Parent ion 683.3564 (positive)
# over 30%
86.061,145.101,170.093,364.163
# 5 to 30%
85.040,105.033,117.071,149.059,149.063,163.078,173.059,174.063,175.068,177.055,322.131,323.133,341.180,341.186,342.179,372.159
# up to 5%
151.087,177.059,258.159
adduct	[2M+H]+
formula	C19H23N3O3
smiles	Cc1noc(C2CC(O)CN2C(=O)Cc2ccc3c(c2)CCCC3)n1
instrument	Bruker timsTOF Pro 2
collision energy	60 eV
ccs	254.2
